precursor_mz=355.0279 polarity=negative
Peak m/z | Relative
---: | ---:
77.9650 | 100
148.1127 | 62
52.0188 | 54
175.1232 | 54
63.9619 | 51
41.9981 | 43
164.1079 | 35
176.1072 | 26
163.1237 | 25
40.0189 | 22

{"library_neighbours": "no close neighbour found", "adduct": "[M+Cl]-", "formula": "C12H17ClN2O4S", "precursor_ion": "C12H17Cl2N2O4S-", "smiles": "CCC1CCCN(C(=O)c2cc(S(N)(=O)=O)oc2Cl)C1", "instrument": "Orbitrap ID-X", "collision_energy": "NCE 60%"}
